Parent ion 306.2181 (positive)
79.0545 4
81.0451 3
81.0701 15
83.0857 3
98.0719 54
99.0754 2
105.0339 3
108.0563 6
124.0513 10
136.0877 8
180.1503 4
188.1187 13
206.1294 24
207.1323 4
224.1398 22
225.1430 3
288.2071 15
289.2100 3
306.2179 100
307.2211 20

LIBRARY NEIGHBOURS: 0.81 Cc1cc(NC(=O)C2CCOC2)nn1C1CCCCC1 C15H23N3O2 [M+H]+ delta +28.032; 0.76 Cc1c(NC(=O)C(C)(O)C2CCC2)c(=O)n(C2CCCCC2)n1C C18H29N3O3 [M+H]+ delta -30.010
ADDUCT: [M+H]+
CANDIDATE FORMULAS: C10H27N9S (-0.6 ppm), C17H27N3O2 (+1.6 ppm), C14H28FN3O3 (-2.1 ppm), C15H32NO3P (-3.8 ppm), C16H32ClNO2 (-4.4 ppm); 9 CHNOPSFCl formulas within 10 ppm
FORMULA: C17H27N3O2
PRECURSOR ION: C17H28N3O2+
FRAGMENTS: 288.2071 C17H26N3O+, 224.1398 C11H18N3O2+, 206.1294 C11H16N3O+, 98.0719 C4H8N3+, 81.0701 C6H9+
NEUTRAL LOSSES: H2O (water) to 288.2071
SMILES: Cc1cc(NC(=O)C2CCC(O)CC2)nn1C1CCCCC1
INSTRUMENT: Bruker timsTOF Pro 2
COLLISION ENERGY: stepped 20/40/60 eV
CCS: 183.0
